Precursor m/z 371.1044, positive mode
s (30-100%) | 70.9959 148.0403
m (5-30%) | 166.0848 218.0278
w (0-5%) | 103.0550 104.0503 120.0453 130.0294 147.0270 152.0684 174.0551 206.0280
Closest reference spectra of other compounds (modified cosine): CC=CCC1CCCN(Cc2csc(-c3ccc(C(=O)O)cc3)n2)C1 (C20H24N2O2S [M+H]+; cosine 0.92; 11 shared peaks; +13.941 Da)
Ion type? [M+H]+
What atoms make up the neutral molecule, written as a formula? C17H17F3N2O2S
Q: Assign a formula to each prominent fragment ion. 218.0278 C11H8NO2S+, 166.0848 C7H11F3N+, 152.0684 C6H9F3N+
Neutral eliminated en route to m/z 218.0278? C6H10F3N
Elucidated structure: O=C(O)c1ccc(-c2nc(CN3CCC(C(F)(F)F)CC3)cs2)cc1
Instrument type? Bruker timsTOF Pro 2
Which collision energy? 60 eV
Collision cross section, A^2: 187.0
